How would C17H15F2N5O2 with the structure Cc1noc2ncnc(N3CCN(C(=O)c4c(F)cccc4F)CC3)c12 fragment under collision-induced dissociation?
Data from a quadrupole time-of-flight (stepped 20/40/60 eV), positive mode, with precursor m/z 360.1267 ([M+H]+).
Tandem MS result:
+++ 30-100%:
141.016 [C7H3F2O+]	360.127 [C17H16F2N5O2+]
++ 5-30%:
113.021 [C6H3F2+]	162.067	177.078	184.058 [C9H8F2NO+]	319.101
+ 0-5%:
118.041 [C6H4N3+]	135.057	136.051 [C6H6N3O+]	210.074 [C11H10F2NO+]
